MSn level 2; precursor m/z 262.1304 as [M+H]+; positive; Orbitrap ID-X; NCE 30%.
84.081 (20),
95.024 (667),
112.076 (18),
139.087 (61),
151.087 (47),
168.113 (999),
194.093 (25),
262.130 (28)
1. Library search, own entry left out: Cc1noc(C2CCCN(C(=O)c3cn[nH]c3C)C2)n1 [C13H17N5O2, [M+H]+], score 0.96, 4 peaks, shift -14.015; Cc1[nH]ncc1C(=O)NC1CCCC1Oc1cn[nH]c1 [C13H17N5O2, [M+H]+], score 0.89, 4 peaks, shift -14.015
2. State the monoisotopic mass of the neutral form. 261.1226
3. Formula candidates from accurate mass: C7H18F3N5S (-1.4 ppm), C12H15N5O2 (+2.1 ppm), C9H16FN5O3 (-2.3 ppm), C10H20N3O3P (-4.2 ppm), C11H20ClN3O2 (-4.9 ppm); 7 CHNOPSFCl formulas within 5 ppm
4. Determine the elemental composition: C12H15N5O2
5. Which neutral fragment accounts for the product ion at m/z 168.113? C4H2N2O
6. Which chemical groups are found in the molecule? amide, piperidine, pyrazole
7. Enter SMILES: Cc1noc(C2CCCN(C(=O)c3cn[nH]c3)C2)n1
